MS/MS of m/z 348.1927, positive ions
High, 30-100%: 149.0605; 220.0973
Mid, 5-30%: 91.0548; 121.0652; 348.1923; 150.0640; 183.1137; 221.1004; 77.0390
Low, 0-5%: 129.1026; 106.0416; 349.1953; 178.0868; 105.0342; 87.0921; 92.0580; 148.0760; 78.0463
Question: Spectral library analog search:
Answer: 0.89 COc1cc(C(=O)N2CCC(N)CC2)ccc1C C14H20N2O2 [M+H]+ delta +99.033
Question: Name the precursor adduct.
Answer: [M+H]+
Question: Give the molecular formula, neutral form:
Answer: C18H25N3O4
Question: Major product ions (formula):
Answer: 220.0973 C12H14NO3+, 183.1137 C9H15N2O2+, 149.0605 C9H9O2+, 121.0652 C8H9O+, 91.0548 C7H7+
Question: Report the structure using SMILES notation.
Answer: O=C(C)N1CCN(C(=O)CCNC(=O)c2ccc(C)c(OC)c2)CC1
Question: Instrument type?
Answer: Bruker timsTOF Pro 2
Question: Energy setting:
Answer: stepped 20/40/60 eV
Question: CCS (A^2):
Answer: 188.8
